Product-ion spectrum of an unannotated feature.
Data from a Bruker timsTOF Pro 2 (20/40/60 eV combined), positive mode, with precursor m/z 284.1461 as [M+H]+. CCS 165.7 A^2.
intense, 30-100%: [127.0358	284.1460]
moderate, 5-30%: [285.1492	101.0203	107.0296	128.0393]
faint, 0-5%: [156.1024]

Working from [M+H]+: M = 284.1461 - 1.0073 = 283.1388 Da.
17 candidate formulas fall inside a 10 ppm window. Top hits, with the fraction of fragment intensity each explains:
C10H25N3O2S2 0.0 ppm, 78%
C15H19F2NO2 +1.5 ppm, 91%
C10H17N7O3 -1.6 ppm, 86%
C9H21N3O7 +3.1 ppm, 78%
C11H26NO3PS +6.1 ppm, 86%
Peak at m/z 107.0296: consistent with C7H4F+ from C15H19F2NO2, impossible for C10H17N7O3.
C15H19F2NO2 accounts for the largest share of fragment intensity and is selected (+1.5 ppm, RDBE 6).
Annotated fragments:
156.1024 C8H14NO2+, loss of C7H6F2
127.0358 C7H5F2+, loss of C8H15NO2
107.0296 C7H4F+, loss of C8H16FNO2
Everything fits O=C(O)CCC1CCN(Cc2ccc(F)cc2F)CC1, a C15H19F2NO2 molecule.
